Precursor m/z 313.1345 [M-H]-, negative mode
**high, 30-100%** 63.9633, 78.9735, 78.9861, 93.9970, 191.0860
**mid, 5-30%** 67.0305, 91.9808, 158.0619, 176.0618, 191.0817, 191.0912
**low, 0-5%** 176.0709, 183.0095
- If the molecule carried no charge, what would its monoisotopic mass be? 314.1413
- Identify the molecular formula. C13H22N4O3S
- MS2 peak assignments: 191.0860 C7H15N2O2S-, 93.9970 CH4NO2S-, 78.9861 CH3O2S-, 78.9735 HNO2S-, 63.9633 O2S-
- Substructure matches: amide; sulfonamide; piperidine; pyrazole
- Can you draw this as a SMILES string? CC(C(=O)N1CCCC(CNS(C)(=O)=O)C1)n1cccn1
- Which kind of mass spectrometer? Bruker timsTOF Pro 2
- CE: 60 eV
- Collision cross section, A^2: 171.3
